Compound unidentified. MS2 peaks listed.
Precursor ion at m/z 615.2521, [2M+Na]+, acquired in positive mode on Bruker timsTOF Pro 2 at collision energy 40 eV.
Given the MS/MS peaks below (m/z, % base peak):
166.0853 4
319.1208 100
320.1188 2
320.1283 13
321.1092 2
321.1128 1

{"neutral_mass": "296.1307", "precursor_ion": "C26H40N8NaO4S2+", "formula": "C13H20N4O2S", "rdbe": "6", "groups": "nitrile; sulfonamide; pyrazole", "smiles": "Cc1nn(C)c(C)c1S(=O)(=O)N(CCC#N)CC1CC1"}
